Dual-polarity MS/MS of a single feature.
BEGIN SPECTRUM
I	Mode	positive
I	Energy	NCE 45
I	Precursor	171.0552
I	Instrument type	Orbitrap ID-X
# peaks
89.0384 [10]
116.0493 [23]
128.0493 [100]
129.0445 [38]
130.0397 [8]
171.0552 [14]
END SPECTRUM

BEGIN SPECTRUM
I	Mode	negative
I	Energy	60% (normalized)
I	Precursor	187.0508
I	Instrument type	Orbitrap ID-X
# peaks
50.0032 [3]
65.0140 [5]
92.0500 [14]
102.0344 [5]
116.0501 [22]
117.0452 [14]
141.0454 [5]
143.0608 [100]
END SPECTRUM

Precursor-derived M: 188.0585 from 171.0552 as [M+H-H2O]+; 188.0581 from 187.0508 as [M-H]-.
Formula: C10H8N2O2
Fragments: from the [M-H]- precursor, 143.0608 C9H7N2-; 141.0454 C9H5N2-
Smiles: Nc1c(C(=O)O)cnc2ccccc12
